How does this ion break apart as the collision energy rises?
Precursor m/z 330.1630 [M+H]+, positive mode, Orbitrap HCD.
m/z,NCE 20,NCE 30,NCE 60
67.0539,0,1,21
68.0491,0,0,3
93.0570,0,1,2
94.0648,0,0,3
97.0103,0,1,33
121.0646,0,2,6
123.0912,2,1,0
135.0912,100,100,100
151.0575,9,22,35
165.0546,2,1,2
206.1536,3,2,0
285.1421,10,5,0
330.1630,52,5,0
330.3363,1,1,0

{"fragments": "151.0575 C9H11S+; 135.0912 C8H11N2+; 97.0103 C5H5S+; 67.0539 C5H7+", "formula": "C18H23N3OS", "smiles": "Cn1nc(CNC(=O)C2(c3cccs3)CCCC2)cc1C1CC1"}
